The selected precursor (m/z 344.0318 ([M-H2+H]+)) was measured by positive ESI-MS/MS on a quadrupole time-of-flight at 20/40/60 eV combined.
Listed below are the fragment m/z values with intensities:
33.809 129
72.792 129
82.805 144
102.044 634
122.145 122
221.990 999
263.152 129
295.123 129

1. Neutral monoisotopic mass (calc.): 345.0398
2. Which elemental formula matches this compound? C14H20BrNO2S
3. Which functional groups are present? sulfone, tertiary amine, benzene ring, piperidine, aryl bromide
4. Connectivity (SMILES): CS(=O)(=O)CCN1CCC(c2cccc(Br)c2)CC1
